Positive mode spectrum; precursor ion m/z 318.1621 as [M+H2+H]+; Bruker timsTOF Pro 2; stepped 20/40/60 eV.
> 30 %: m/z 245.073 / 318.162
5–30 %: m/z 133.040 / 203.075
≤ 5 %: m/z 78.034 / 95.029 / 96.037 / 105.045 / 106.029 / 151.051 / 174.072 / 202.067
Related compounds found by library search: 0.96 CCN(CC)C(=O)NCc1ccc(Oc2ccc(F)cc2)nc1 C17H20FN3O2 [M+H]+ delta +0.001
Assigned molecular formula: C17H21N3OS
Calculate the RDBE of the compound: 9
Proposed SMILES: CC1(C)CNCCC1NC(=O)c1cc(-c2ccccc2)ns1
